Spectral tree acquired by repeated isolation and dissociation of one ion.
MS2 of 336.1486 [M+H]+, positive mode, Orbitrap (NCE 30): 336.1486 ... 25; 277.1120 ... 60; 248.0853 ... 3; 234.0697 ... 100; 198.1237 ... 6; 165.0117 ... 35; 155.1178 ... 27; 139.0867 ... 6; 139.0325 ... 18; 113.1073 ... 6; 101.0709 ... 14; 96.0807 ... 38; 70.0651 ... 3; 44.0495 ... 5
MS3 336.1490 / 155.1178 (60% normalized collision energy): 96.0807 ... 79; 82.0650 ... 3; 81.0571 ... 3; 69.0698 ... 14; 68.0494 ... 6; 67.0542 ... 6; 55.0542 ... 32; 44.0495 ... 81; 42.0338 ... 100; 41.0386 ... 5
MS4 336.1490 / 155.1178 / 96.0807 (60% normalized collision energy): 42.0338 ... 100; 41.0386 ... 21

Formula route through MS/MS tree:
C15H22N5O2S+, minus C7H7N3OS gives C8H15N2O+, minus C2H5NO gives C6H10N+
FORMULA: C15H21N5O2S
SMILES: c1cnc2sc(C(=O)NC3CCN(CC(=O)NC)CC3)c(C)n12
NAME: 3-methyl-N-{1-[(methylcarbamoyl)methyl]piperidin-4-yl}imidazo[2,1-b][1,3]thiazole-2-carboxamide
